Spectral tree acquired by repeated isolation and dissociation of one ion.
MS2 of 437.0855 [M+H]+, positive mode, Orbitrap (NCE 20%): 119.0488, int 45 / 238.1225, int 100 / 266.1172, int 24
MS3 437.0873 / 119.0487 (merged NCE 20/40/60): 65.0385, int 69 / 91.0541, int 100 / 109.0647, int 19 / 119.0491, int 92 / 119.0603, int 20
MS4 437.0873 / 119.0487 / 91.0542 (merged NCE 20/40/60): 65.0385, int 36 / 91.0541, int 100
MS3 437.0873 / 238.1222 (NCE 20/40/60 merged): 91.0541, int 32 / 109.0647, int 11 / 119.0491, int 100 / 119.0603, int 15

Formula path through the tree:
C23H22BrN2O2+, minus C15H15BrN2O gives C8H7O+, minus CO gives C7H7+
C23H22BrN2O2+, minus C7H6BrNO gives C16H16NO+
Formula:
C23H21BrN2O2
2D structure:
Cc1ccc(C(=O)NC(Cc2ccccc2)C(=O)Nc2ccc(Br)cc2)cc1
